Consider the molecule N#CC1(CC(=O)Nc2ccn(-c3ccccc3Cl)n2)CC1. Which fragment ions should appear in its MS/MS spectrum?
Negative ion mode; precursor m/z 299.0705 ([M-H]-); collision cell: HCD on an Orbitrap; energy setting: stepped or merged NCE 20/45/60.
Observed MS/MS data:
mz=52.0187 int=7 <C3H2N->
mz=80.0500 int=8 <C5H6N->
mz=106.0294 int=3 <C6H4NO->
mz=299.0705 int=100 <C15H12ClN4O->
